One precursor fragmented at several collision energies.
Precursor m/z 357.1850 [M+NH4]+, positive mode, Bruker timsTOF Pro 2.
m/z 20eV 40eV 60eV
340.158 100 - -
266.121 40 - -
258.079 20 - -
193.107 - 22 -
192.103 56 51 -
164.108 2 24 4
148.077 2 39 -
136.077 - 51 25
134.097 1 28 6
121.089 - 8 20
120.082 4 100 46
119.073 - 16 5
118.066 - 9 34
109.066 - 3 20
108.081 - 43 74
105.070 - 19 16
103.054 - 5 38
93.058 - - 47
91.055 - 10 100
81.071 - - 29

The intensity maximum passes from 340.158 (C17H26NO4S+) at low energy to 91.055 (C7H7+) at high energy.
FORMULA	C17H25NO4S
SMILES	CCOCC(=O)Nc1cccc(CS(=O)(=O)C2CCCCC2)c1
